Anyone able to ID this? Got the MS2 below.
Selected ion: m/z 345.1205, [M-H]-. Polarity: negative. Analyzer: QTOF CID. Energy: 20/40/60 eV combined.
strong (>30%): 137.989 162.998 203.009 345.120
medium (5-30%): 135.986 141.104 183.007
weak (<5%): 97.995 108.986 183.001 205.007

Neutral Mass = 346.1275
Precursor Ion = C14H19F2N4O2S-
Fragments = 203.009 C7H5F2N2OS-, 162.998 C7H3N2OS-, 137.989 C5H2N2OS-
Formula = C14H20F2N4O2S
Rdbe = 6
Groups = amide; piperidine; thiazole
Smiles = CC(=O)NC1CCCN(C(=O)Cc2csc(NCC(F)F)n2)C1
